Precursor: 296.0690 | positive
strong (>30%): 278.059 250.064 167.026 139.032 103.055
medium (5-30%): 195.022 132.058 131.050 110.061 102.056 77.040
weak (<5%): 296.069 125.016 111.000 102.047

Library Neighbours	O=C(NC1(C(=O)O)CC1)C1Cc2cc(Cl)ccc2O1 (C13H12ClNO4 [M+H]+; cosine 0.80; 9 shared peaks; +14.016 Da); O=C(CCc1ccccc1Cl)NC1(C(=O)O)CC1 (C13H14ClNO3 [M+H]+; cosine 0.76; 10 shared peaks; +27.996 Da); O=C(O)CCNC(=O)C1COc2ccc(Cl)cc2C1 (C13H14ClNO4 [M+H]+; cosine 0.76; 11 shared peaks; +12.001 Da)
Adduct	[M+H]+
Formula	C14H14ClNO4
Fragments	278.059 C14H13ClNO3+; 250.064 C13H13ClNO2+; 167.026 C9H8ClO+; 139.032 C8H8Cl+; 103.055 C8H7+
Rdbe	8
Smiles	O=C(NC1(C(=O)O)CC1)C1COc2ccc(Cl)cc2C1
Instrument	Bruker timsTOF Pro 2
Collision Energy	20/40/60 eV combined
Ccs	162.3
